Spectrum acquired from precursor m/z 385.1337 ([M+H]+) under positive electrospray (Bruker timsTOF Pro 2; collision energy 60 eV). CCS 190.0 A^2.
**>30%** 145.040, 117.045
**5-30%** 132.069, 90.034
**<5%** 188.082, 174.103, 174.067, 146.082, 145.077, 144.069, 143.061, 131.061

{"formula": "C19H20N4O3S", "smiles": "O=C(c1ccc2[nH]cnc2c1)N1CCC(NS(=O)(=O)c2ccccc2)CC1"}
